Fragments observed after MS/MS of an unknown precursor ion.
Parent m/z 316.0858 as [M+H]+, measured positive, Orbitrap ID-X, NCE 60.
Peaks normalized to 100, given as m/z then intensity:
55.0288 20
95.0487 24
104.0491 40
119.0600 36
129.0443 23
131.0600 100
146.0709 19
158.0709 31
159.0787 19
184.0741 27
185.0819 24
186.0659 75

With [M+H]+ as the ion type, we get M = 316.0858 - 1.0073 = 315.0785.
formula_candidates=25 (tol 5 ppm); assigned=C14H13N5O2S; error=-1.5 ppm; rdbe=11
Major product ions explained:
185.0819 C10H9N4+, loss of C4H5NO2S
184.0741 C10H8N4+, loss of C4H6NO2S
159.0787 C9H9N3+, loss of C5H5N2O2S
Substructures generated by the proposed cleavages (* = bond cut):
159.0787 *c1cnn(-c2ccccc2)c1N
Identification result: 1-{[5-(5-amino-1-phenyl-1H-pyrazol-4-yl)-1,3,4-oxadiazol-2-yl]sulfanyl}acetone (C14H13N5O2S) with SMILES CC(=O)CSc1nnc(-c2cnn(-c3ccccc3)c2N)o1.
